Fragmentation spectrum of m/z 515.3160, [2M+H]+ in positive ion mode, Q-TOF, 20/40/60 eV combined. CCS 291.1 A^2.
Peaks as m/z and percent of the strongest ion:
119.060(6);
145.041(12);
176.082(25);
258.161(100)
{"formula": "C15H19N3O", "groups": "amide; benzene ring; imidazole", "smiles": "CC(N(C)C(=O)c1ccc2[nH]cnc2c1)C1(C)CC1"}
